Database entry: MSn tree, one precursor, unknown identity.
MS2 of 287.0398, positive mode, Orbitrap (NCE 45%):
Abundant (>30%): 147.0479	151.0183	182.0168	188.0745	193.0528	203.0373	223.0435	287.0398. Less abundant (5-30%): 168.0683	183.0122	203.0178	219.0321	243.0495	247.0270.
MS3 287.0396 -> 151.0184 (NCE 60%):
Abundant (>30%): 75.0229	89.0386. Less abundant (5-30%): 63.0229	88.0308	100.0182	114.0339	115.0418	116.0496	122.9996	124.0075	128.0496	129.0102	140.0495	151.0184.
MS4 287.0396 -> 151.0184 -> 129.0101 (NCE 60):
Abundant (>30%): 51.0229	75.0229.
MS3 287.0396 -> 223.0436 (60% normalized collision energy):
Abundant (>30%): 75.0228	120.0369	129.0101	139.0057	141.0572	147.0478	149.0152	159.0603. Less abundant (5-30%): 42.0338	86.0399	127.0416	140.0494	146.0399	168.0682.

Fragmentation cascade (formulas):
C12H10ClF2N2O2+ -(CHFO2)-> C11H9ClFN2+
Which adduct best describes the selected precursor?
[M+H]+
What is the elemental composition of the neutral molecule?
C12H9ClF2N2O2
Structure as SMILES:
C(F)(F)c1c(C(=O)O)c(C)nn1-c1ccccc1Cl
